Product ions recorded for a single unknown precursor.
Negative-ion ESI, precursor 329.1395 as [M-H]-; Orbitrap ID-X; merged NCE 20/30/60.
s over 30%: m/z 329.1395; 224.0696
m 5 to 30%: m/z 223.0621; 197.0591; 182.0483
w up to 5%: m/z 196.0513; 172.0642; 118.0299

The [M-H]- assignment implies a neutral mass of 329.1395 + 1.0073 = 330.1468 Da.
Exam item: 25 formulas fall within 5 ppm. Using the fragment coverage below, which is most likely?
C10H16F2N10O -2.7 ppm, 100%
C12H19F5N4O -3.4 ppm, 81%
C20H18N4O -3.9 ppm, 100%
Fragment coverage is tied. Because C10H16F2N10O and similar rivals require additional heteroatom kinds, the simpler C20H18N4O is chosen (-3.9 ppm; RDBE 14).
Peak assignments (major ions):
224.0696 C12H8N4O-, loss of C8H9
223.0621 C12H7N4O-, loss of C8H10
Molecule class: Substituted pyrroles
Result: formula C20H18N4O, SMILES CC(Nc1ncnc2[nH]c(-c3ccc(O)cc3)cc12)c1ccccc1
